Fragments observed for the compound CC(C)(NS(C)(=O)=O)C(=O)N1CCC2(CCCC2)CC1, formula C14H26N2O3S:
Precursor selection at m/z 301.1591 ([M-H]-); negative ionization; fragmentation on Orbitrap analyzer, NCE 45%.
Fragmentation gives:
tall [over 30%]: 134.0275 [C4H8NO2S-]
medium [5 to 30%]: 44.9977	93.9962 [CH4NO2S-]	136.1125 [C9H14N-]
short [up to 5%]: 63.9620 [O2S-]	78.9854 [CH3O2S-]	79.9568 [O3S-]
